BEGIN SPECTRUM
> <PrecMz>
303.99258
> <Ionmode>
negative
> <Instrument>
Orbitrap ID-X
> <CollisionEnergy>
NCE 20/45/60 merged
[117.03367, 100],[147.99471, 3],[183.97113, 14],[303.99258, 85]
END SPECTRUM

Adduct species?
[M-H]-
What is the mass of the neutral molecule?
305.0010
Which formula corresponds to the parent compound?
C15H9Cl2NO2
Parent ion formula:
C15H8Cl2NO2-
For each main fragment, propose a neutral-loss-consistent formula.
117.03367 C8H5O-
Canonical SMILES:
O=c1cc(Nc2cc(Cl)cc(Cl)c2)c2ccccc2o1
